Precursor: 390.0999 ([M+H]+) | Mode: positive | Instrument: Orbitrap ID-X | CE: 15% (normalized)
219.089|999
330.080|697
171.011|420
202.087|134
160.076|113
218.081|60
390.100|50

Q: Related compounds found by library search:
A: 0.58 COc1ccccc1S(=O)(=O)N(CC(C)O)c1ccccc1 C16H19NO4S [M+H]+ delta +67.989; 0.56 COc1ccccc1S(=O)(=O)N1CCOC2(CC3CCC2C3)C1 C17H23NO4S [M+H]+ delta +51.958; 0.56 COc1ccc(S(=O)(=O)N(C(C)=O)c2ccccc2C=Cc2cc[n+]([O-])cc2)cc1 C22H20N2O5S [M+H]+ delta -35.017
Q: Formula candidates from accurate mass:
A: C13H22Cl2FN3O5 (+1.5 ppm), C19H19NO6S (-1.8 ppm), C13H24ClNO8S (+3.9 ppm), C8H20F4N5O4PS (+4.2 ppm); 75 CHNOPSFCl formulas within 5 ppm
Q: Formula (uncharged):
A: C19H19NO6S
Q: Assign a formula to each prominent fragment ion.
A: 330.080 C17H16NO4S+; 219.089 C12H13NO3+; 171.011 C7H7O3S+
Q: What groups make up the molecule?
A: carboxylic acid; methoxy; benzene ring; indole
Q: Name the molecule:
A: Indeglitazar
Q: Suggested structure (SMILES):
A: C(Cc1cn(S(=O)(=O)c2ccc(OC)cc2)c2ccc(OC)cc12)C(=O)O
